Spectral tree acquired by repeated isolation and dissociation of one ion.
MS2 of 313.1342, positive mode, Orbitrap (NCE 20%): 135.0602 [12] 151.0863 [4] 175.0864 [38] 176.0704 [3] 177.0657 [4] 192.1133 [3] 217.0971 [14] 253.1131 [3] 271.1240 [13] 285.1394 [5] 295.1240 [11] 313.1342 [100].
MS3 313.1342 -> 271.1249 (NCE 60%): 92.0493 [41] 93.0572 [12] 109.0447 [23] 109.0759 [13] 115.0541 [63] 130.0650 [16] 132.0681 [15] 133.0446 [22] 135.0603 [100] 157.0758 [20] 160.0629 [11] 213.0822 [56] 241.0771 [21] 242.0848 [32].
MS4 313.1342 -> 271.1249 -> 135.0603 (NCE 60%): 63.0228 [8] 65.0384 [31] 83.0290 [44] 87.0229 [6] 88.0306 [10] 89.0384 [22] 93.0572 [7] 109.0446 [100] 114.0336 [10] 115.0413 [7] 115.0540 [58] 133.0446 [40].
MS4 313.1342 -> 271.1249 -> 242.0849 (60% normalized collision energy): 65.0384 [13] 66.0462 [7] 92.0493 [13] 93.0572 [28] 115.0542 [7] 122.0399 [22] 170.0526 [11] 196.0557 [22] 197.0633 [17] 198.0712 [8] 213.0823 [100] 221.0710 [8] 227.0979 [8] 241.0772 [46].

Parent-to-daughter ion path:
C18H18FN2O2+ -(C2H2O)-> C16H16FN2O+ -(C7H8N2O)-> C9H8F+
C18H18FN2O2+ -(C2H2O)-> C16H16FN2O+ -(C2H5)-> C14H11FN2O+
Q: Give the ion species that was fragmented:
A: [M+H]+
Q: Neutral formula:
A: C18H17FN2O2
Q: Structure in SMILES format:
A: CC(=O)Nc1cccc(NC(=O)C2(c3ccc(F)cc3)CC2)c1
